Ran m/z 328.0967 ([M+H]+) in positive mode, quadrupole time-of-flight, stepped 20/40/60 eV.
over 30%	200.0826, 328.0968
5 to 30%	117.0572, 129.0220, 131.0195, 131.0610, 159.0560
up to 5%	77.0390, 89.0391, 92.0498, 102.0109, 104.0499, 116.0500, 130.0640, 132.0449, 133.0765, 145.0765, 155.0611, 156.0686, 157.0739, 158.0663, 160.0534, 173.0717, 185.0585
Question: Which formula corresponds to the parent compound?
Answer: C16H14ClN5O
Question: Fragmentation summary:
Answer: 200.0826 C11H10N3O+, 129.0220 C5H6ClN2+, 77.0390 C6H5+
Question: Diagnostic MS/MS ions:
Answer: 77.0390 = phenyl
Question: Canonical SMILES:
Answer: Cc1cc(NC(=O)c2nc(C)ncc2Cl)n(-c2ccccc2)n1
